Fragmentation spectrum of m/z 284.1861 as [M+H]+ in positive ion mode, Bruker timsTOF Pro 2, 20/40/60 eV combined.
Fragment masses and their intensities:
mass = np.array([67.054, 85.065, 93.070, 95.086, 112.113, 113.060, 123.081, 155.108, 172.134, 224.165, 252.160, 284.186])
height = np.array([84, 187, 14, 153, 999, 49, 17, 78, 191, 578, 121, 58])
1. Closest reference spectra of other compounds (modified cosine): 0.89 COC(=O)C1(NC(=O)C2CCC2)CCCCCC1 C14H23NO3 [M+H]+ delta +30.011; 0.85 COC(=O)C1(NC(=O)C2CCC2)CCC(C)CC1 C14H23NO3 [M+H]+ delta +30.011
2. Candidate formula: C15H25NO4
3. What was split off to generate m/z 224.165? C2H4O2
4. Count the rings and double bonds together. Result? 4
5. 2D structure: COC(=O)C1(NC(=O)C2CCOCC2)CCCCCC1
6. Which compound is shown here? methyl 1-(oxane-4-amido)cycloheptane-1-carboxylate
